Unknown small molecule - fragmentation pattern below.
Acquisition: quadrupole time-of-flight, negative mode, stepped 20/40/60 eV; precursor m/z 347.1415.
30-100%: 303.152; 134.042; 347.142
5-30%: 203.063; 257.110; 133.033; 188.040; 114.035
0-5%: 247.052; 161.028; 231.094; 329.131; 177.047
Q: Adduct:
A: [M-H]-
Q: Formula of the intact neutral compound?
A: C18H21FN2O4
Q: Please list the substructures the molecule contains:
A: carboxylic acid, amide, benzene ring, indole, aryl fluoride
Q: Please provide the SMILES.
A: CCOC1CC(NC(=O)c2cc3cc(F)ccc3[nH]2)(C(=O)O)C1(C)C
